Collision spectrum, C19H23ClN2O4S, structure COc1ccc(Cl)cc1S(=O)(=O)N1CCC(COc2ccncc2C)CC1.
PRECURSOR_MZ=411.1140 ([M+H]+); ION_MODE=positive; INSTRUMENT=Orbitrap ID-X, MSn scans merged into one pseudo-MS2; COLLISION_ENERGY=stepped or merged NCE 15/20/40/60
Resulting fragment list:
77.0384 12 (C6H5+)
95.0490 19 (C6H7O+)
113.0151 33 (C6H6Cl+)
129.0100 17 (C6H6ClO+)
139.0056 25
204.9721 16 (C7H6ClO3S+)
222.9826 15
302.0611 100 (C13H17ClNO3S+)
